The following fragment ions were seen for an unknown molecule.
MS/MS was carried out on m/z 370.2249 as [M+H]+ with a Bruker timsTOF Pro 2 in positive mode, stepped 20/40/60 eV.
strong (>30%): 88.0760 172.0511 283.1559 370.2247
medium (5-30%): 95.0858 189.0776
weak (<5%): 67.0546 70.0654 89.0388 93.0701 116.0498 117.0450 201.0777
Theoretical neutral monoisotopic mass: 369.2165. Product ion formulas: 283.1559 C16H19N4O+; 201.0777 C10H9N4O+; 189.0776 C9H9N4O+; 172.0511 C9H6N3O+; 117.0450 C7H5N2+; 95.0858 C7H11+; 88.0760 C4H10NO+; 67.0546 C5H7+. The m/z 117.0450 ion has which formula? C7H5N2+. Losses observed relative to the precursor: C4H9NO (morpholine) to 283.1559. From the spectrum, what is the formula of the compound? C20H27N5O2. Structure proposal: O=C(NCC1(N2CCOCC2)CCCCC1)c1cnn(-c2ccccc2)n1.
